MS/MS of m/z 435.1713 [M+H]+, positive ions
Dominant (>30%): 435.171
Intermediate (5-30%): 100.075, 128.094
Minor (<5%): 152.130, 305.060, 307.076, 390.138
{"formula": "C23H25F3N2OS", "fragments": "305.060 C17H12F3S+, 128.094 C6H12N2O+, 100.075 C5H10NO+", "class": "Benzothiopyrans / 1-benzothiopyrans", "name": "Flupenthixol", "smiles": "OCCN1CCN(CCC=C2c3ccccc3Sc3ccc(C(F)(F)F)cc32)CC1", "instrument": "Orbitrap ID-X", "collision_energy": "20% (normalized)"}
